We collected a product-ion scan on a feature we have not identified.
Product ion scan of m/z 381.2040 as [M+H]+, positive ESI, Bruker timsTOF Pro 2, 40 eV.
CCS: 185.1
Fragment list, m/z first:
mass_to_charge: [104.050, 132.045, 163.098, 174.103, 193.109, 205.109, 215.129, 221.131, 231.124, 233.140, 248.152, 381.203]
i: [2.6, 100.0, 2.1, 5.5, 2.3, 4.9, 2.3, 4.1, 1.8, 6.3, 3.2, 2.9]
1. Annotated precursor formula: C20H25N6O2+
2. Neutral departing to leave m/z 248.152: C8H7NO
3. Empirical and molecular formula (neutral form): C20H24N6O2
4. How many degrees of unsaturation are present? 12
5. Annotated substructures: amide, secondary amine, aniline nitrogen, pyridine, pyrrolidine, furan, pyrimidine
6. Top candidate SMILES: CNC(=O)c1nc(C)c(C)c(N2CCC(NCc3cc4cccnc4o3)C2)n1
7. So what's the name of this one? 4-[(3R)-3-[({furo[2,3-b]pyridin-2-yl}methyl)amino]pyrrolidin-1-yl]-N,5,6-trimethylpyrimidine-2-carboxamide
